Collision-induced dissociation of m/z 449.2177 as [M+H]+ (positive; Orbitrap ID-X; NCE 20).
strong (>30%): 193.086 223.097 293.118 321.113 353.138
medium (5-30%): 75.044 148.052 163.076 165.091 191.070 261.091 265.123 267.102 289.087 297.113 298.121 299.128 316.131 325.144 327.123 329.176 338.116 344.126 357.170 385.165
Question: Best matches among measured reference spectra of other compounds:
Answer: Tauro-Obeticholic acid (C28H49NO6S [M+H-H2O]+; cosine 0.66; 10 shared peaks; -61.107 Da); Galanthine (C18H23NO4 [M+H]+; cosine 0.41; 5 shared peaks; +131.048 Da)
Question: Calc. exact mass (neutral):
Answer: 448.2097
Question: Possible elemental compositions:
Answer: C19H29N8O3P (+0.9 ppm), C24H32O8 (+1.6 ppm), C22H34F2O5S (+2.1 ppm); 81 CHNOPSFCl formulas within 5 ppm
Question: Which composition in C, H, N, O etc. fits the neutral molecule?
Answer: C24H32O8
Question: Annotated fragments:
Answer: 353.138 C21H21O5+, 223.097 C12H15O4+, 193.086 C11H13O3+
Question: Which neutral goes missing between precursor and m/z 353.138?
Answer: C3H12O3
Question: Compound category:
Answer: Organooxygen compounds
Question: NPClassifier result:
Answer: Shikimates and Phenylpropanoids / Lignans
Question: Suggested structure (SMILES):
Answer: C=CCC12C=C(OC)C(=O)C(OC)(OC)C1C1C(C=CC)=CC2(OC)C(=O)C1(OC)OC
Question: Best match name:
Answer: Isoasatone A
Question: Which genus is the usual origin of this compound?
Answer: Asarum
